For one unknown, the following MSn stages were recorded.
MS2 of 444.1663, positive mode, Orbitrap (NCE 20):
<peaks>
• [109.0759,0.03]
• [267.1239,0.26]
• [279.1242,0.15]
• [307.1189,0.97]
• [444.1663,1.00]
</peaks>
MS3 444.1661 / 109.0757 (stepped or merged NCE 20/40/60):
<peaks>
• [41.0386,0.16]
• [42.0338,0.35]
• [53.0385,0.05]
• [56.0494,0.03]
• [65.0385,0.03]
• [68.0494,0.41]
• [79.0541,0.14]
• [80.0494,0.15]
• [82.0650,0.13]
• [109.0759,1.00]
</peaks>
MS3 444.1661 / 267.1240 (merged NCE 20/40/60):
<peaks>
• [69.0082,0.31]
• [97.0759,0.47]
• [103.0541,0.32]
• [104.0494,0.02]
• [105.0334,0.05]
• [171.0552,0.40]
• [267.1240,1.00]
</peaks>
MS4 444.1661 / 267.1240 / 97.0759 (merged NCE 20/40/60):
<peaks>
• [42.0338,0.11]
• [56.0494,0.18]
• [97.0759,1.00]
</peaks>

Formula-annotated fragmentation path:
C24H22N5O4+, minus C9H7NO3 gives C15H15N4O+, minus C10H6N2O gives C5H9N2+
adduct: [M+H]+
formula: C24H21N5O4
smiles: Cc1cc(C)n(-c2nc(-c3ccccc3)cc(=O)n2CC(=O)Nc2ccc3c(c2)OCO3)n1
